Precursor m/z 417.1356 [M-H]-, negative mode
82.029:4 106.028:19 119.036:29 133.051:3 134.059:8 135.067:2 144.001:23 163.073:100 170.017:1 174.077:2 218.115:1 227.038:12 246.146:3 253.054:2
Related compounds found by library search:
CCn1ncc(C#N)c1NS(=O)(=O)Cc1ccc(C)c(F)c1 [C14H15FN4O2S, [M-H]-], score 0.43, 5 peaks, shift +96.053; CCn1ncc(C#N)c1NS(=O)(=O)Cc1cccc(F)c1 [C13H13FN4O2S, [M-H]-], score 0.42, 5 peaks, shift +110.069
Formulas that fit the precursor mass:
C13H25F2N4O7P (0.0 ppm), C22H23FO7 (+0.2 ppm), C18H20ClFN8O (-0.9 ppm), C16H24F5N2O3P (-3.8 ppm), C16H25ClFN6O2P (-4.9 ppm); 95 CHNOPSFCl formulas within 5 ppm
Formula:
C18H20ClFN8O
Label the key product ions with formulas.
246.146 C11H16N7-
List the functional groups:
amide, tertiary amine, benzene ring, piperazine, pyrimidine, aryl fluoride, aryl chloride
Annotated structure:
CCn1nnc2c(N3CCN(CC(=O)Nc4ccc(F)c(Cl)c4)CC3)ncnc21
Instrument:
Orbitrap ID-X
CE:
NCE 45
